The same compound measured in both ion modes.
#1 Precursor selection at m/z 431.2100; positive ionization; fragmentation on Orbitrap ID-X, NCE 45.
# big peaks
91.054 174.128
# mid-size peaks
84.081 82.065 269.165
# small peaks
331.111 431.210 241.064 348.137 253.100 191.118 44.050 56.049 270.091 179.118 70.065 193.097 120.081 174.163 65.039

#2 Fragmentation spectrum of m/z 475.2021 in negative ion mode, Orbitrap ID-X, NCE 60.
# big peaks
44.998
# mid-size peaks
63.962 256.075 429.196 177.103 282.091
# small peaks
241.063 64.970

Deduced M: 430.2027 from 431.2100 as [M+H]+; 430.2039 from 475.2021 as [M+HCOO]-.
1. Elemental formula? C22H30N4O3S
2. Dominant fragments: from the [M+HCOO]- precursor, 429.196 C22H29N4O3S-, 282.091 C12H16N3O3S-, 256.075 C10H14N3O3S-, 177.103 C10H13N2O-, 63.962 O2S-
3. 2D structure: CCN1CCCn2cc(S(=O)(=O)NC3CCN(Cc4ccccc4)CC3)cc2C1=O
4. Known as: N-(1-BENZYLPIPERIDIN-4-YL)-2-ETHYL-1-OXO-1H,2H,3H,4H,5H-PYRROLO[1,2-A][1,4]DIAZEPINE-8-SULFONAMIDE
